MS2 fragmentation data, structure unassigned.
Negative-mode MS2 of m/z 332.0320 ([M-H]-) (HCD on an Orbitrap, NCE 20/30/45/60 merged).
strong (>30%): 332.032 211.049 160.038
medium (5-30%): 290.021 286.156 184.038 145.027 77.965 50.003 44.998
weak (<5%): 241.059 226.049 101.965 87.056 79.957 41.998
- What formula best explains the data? C12H10F3N3O3S
- What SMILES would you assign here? CC(=O)NS(=O)(=O)c1cnn(-c2cccc(C(F)(F)F)c2)c1
